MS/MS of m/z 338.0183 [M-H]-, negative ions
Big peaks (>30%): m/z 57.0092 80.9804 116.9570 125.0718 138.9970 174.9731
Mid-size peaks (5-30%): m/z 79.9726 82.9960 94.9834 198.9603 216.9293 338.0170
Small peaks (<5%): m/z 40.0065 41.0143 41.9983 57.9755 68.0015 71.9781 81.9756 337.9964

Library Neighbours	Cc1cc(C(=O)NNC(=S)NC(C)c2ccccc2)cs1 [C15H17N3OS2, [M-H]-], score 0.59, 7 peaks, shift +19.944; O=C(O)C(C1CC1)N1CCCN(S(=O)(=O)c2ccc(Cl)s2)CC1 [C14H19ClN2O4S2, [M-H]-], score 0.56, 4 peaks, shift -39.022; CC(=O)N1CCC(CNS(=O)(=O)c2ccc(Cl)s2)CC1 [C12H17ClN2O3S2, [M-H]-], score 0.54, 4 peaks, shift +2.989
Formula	C14H14ClN3OS2
Fragments	174.9731 C5H4ClN2OS-; 138.9970 C5H3N2OS-; 116.9570 C4H2ClS-; 80.9804 C4HS-; 57.0092 CHN2O-
Class	Thiophene carboxylic acids and derivatives
Smiles	CC(NC(=S)NNC(=O)c1ccc(Cl)s1)c1ccccc1
Name	2-[(5-chloro-2-thienyl)carbonyl]-N-(1-phenylethyl)hydrazinecarbothioamide
Instrument	Orbitrap ID-X, MSn scans merged into one pseudo-MS2
Collision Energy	merged NCE 20/30/40/60
